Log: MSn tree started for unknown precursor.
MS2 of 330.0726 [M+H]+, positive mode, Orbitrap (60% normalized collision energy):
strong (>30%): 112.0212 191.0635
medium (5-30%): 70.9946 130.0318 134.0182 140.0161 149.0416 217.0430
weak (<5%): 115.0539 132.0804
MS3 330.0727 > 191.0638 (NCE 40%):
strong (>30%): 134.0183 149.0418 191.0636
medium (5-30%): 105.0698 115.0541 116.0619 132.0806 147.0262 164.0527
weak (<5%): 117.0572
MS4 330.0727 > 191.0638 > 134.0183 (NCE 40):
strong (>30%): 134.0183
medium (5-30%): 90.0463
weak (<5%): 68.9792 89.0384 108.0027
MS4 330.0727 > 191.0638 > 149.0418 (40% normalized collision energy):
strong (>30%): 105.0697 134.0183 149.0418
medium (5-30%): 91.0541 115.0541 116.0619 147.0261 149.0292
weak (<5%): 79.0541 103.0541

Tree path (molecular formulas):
C16H16N3OS2+ -(C6H5NOS)-> C10H11N2S+ -(CH2N2)-> C9H9S+
Formula: C16H15N3OS2
Smiles: n1c(CC(=O)Nc2nc(-c3ccccc3)c(C)s2)csc1C
Name: 2-(2-METHYL-1,3-THIAZOL-4-YL)-N-(5-METHYL-4-PHENYL-1,3-THIAZOL-2-YL)ACETAMIDE
